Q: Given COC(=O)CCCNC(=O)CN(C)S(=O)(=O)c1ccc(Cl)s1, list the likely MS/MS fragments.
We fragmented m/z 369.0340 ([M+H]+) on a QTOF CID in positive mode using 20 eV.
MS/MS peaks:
30-100%:
139.0869 155.0821 156.0896 219.0440 223.9609 337.0085
5-30%:
126.0560 180.9183
CCS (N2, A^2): 252.8
